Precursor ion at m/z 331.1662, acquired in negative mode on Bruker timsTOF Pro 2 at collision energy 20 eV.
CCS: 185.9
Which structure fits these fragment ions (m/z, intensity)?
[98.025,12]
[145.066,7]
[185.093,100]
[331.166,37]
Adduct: [M-H]-
Formula: C18H24N2O4
Fragments: 185.093 C8H13N2O3-; 145.066 C10H9O-; 98.025 C4H4NO2-
Smiles: COCCN1CC(C(=O)NC2(CO)Cc3ccccc3C2)CC1=O
